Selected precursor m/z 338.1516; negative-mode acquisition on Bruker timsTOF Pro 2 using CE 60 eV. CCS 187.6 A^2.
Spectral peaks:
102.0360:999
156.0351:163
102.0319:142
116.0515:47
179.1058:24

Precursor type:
[M+HCOO]-
Q: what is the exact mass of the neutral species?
293.1528
Proposed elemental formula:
C18H19N3O
Which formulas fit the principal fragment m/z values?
156.0351 C9H4N2O-; 116.0515 C8H6N-; 102.0360 C7H4N-
Any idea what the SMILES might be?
CC(NC(=O)NC(C)c1ccc(C#N)cc1)c1ccccc1
